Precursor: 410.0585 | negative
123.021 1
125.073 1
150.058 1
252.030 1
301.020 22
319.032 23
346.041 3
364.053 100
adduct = [M+HCOO]-
candidate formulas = C16H16ClN3O3S (+0.6 ppm), C17H9ClFN7 (+3.0 ppm), C17H17ClNO4P (+5.3 ppm), C11H16N3O9P (-5.8 ppm), C11H8FN9O5 (-8.1 ppm); 134 CHNOPSFCl formulas within 10 ppm
formula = C16H16ClN3O3S
smiles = NC(=O)C1(O)CCCN(C(=O)c2csc(-c3cccc(Cl)c3)n2)C1
name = 1-[2-(3-chlorophenyl)-1,3-thiazole-4-carbonyl]-3-hydroxypiperidine-3-carboxamide
instrument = Bruker timsTOF Pro 2
collision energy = 20/40/60 eV combined
ccs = 195.9
